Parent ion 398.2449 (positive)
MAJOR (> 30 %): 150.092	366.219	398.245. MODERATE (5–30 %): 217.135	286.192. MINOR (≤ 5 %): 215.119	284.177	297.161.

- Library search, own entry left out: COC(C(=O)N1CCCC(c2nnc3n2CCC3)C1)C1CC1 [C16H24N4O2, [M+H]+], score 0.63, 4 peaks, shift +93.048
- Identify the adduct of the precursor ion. [M+H]+
- Formula: C23H31N3O3
- Calculated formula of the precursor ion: C23H32N3O3+
- Proposed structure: COCc1ccc(C2CCCN2C(=O)NCc2cccc(CN3CCCC3)c2)o1
- Name: 2-[5-(methoxymethyl)furan-2-yl]-N-({3-[(pyrrolidin-1-yl)methyl]phenyl}methyl)pyrrolidine-1-carboxamide
- Instrument: Bruker timsTOF Pro 2
- CE: 20 eV
- CCS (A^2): 186.0
